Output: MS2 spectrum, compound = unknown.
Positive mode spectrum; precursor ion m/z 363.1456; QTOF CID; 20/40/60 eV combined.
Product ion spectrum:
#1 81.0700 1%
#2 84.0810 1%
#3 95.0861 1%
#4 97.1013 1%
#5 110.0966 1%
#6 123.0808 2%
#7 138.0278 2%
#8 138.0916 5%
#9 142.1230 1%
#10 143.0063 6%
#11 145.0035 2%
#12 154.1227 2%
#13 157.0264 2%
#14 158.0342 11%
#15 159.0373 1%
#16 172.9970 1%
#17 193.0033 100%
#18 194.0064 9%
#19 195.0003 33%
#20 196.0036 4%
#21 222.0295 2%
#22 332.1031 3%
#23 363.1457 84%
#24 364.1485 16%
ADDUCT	[M+H]+
NEUTRAL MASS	362.1373
PRECURSOR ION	C17H23ClF3N2O+
FRAGMENTS	193.0033 C8H5ClF3+; 158.0342 C8H5F3+; 143.0063 C7H5ClF+; 138.0916 C8H12NO+
FORMULA	C17H22ClF3N2O
RDBE	6
GROUPS	amide; tertiary amine; benzene ring; piperidine; trifluoromethyl; aryl chloride
SMILES	CNC(=O)CCC1CCCCN1Cc1ccc(Cl)c(C(F)(F)F)c1
NAME	3-(1-{[4-chloro-3-(trifluoromethyl)phenyl]methyl}piperidin-2-yl)-N-methylpropanamide
